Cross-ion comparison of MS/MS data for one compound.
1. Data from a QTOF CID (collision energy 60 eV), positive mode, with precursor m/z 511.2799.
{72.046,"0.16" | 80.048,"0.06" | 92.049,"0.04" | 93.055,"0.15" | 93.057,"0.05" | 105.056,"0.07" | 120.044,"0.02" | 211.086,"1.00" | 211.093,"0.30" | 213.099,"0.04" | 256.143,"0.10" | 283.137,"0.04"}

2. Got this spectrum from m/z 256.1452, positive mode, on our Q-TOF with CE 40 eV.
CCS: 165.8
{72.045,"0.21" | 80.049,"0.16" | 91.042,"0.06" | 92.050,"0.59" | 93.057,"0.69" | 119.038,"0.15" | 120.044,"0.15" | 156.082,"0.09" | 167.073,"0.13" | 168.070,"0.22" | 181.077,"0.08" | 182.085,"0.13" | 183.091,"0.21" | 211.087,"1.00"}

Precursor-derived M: 255.1363 from 511.2799 as [2M+H]+, 255.1379 from 256.1452 as [M+H]+.
FORMULA	C15H17N3O
FRAGMENTS	from the [M+H]+ precursor, 211.087 C13H11N2O+; 183.091 C12H11N2+; 93.057 C6H7N+; 92.050 C6H6N+; 72.045 C3H6NO+
SMILES	CN(C)C(=O)c1ccc(NCc2ccncc2)cc1
